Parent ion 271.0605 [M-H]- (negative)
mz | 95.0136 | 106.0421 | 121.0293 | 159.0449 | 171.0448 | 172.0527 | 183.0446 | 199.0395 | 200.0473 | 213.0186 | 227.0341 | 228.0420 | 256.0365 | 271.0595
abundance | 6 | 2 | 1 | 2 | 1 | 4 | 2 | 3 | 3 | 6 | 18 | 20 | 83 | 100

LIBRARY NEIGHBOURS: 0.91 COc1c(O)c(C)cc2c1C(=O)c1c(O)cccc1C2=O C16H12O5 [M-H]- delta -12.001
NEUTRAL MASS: 272.0685
CANDIDATE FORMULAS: C7H16N2O7S (-0.2 ppm), C10H13ClN4O3 (+0.6 ppm), C15H12O5 (-2.6 ppm); 17 CHNOPSFCl formulas within 5 ppm
FORMULA: C15H12O5
CLASS: Organoheterocyclic compounds > Benzopyrans > 1-benzopyrans
NP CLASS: Polyketides > Xanthones
SMILES: COc1cc(O)c2c(=O)c3c(C)cc(O)cc3oc2c1
NAME: Griseoxanthone C
MAIN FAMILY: Trichocomaceae
INSTRUMENT: Orbitrap ID-X
COLLISION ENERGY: stepped or merged NCE 20/45/60
